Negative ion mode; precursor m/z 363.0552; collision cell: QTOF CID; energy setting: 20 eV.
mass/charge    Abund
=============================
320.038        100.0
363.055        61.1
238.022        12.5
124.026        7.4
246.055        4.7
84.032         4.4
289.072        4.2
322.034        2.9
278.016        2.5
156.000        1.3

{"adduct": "[M-H]-", "candidate_formulas": "C13H13ClN8OS (+0.9 ppm), C15H10F6N2O2 (-6.0 ppm), C18H12ClF3N2O (+9.5 ppm); 155 CHNOPSFCl formulas within 10 ppm", "formula": "C13H13ClN8OS", "fragments": "238.022 C10H9ClN3S-; 124.026 C3H2N5O-; 84.032 CH2N5-", "smiles": "CCn1c(SCC(=O)Nc2nnn[nH]2)nnc1-c1cccc(Cl)c1"}
